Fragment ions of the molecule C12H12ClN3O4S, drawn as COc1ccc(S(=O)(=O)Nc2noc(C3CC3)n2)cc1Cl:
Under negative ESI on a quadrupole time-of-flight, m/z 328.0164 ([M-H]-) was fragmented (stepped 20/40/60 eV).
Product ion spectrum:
111.000: 25 = C6H4Cl-
141.011: 5 = C7H6ClO-
165.993: 2
204.974: 100 = C7H6ClO3S-
229.956: 6
244.979: 10
328.016: 27 = C12H11ClN3O4S-
CCS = 173.6
